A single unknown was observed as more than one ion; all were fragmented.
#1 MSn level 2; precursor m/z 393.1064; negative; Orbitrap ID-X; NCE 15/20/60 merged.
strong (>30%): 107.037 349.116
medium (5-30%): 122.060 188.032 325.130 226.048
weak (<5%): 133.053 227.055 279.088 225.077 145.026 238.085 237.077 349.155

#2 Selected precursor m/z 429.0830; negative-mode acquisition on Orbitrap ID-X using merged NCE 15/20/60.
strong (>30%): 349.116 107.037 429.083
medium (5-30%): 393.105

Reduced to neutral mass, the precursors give 394.1137 from 393.1064 as [M-H]-, 394.1136 from 429.0830 as [M+Cl]-.
Formula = C19H17F3N2O4
Fragments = from the [M+Cl]- precursor, 349.116 C18H16F3N2O2-
Smiles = c1(C(=O)NCC2CN(c3ccc(OC)cc3)C(=O)O2)cccc(C(F)(F)F)c1
